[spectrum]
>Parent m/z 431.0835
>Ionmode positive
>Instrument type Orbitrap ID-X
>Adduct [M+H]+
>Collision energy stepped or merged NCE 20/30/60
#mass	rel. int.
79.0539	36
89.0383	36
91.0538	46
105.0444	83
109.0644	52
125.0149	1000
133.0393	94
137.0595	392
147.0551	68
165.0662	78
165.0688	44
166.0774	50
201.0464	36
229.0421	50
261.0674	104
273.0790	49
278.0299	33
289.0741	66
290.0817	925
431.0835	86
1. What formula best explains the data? C21H19ClN2O4S
2. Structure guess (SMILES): COc1cccc(C=NNS(=O)(=O)c2ccccc2)c1OCc1cccc(Cl)c1
3. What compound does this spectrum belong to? N'-{2-[(3-chlorobenzyl)oxy]-3-methoxybenzylidene}benzenesulfonohydrazide
